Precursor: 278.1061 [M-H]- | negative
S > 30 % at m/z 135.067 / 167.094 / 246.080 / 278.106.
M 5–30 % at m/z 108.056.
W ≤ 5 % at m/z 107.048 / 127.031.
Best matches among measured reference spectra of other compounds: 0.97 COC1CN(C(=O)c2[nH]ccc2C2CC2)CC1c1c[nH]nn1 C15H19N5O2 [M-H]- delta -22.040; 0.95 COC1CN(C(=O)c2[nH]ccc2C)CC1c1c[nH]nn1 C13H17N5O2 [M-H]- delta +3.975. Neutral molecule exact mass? 279.1132. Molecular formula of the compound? C12H14FN5O2. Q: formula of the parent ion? C12H13FN5O2-. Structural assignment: COC1CN(C(=O)c2cc(F)c[nH]2)CC1c1c[nH]nn1. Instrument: Bruker timsTOF Pro 2. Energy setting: stepped 20/40/60 eV. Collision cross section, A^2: 159.8.
